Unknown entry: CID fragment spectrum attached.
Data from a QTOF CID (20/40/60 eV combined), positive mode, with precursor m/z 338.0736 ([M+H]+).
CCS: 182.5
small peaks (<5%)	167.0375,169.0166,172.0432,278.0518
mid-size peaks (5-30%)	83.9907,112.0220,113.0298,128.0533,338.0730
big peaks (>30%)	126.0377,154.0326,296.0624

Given [M+H]+, one obtains M = 338.0736 - 1.0073 = 337.0663 Da.
Elemental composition C15H16ClN3O2S (+3.4 ppm, RDBE 9), picked from 96 formulas within 10 ppm.
So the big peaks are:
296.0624 C13H15ClN3OS+, loss of ketene (C2H2O)
154.0326 C7H8NOS+, loss of C8H9ClN2O
126.0377 C6H8NS+, loss of C9H9ClN2O2
113.0298 C5H7NS+, loss of C10H10ClN2O2
83.9907 C3H2NS+, loss of C12H15ClN2O2
Conclusion: N-(5-chloro-2-acetamidophenyl)-2-(propan-2-yl)-1,3-thiazole-5-carboxamide, C15H16ClN3O2S, CC(C)c1ncc(C(=O)Nc2cc(Cl)ccc2NC(C)=O)s1.
